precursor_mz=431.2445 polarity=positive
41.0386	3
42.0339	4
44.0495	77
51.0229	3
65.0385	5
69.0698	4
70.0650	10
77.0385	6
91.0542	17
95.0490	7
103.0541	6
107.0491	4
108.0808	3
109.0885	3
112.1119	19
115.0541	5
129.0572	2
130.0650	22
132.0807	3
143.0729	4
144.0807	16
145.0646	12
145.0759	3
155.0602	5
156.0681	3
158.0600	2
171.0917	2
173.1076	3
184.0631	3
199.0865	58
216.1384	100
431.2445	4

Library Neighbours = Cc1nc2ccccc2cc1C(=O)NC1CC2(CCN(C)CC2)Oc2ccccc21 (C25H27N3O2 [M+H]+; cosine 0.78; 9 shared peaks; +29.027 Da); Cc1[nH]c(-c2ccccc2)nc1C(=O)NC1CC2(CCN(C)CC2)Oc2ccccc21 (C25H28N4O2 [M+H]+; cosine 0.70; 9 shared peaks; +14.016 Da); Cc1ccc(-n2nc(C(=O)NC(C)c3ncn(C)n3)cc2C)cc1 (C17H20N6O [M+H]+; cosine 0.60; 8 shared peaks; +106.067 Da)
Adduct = [M+H]+
Neutral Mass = 430.2369
Candidate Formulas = C26H30N4O2 (+0.8 ppm), C18H40ClN2O5P (+2.1 ppm), C16H31FN10OS (-3.4 ppm), C14H34N6O9 (-3.5 ppm), C23H36F2O3S (+4.4 ppm); 52 CHNOPSFCl formulas within 5 ppm
Formula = C26H30N4O2
Fragments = 216.1384 C14H18NO+, 199.0865 C12H11N2O+, 145.0646 C10H9O+, 144.0807 C10H10N+, 130.0650 C9H8N+, 112.1119 C7H14N+, 91.0542 C7H7+, 44.0495 C2H6N+
Smiles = Cc1ccccc1-n1ncc(C(=O)NC2CC3(CCN(C)CC3)Oc3ccccc32)c1C
Instrument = Orbitrap ID-X, MSn scans merged into one pseudo-MS2
Collision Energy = NCE 20/30/40/60 merged
